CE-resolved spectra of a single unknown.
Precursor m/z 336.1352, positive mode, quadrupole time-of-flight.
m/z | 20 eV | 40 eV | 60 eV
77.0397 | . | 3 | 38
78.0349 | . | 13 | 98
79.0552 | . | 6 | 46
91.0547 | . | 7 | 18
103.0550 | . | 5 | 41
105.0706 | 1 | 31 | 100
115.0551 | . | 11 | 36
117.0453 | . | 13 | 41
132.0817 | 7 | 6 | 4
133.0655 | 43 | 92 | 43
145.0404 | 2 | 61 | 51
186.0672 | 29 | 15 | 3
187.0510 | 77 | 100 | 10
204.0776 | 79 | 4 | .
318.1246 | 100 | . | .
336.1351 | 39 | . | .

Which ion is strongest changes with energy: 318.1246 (C19H16N3O2+) at the low end, 105.0706 (C8H9+) at the high end.
- Which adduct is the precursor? [M+H]+
- Give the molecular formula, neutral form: C19H17N3O3
- Elucidated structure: Cc1onc(-c2ccccn2)c1C(=O)NC1c2ccccc2CC1O
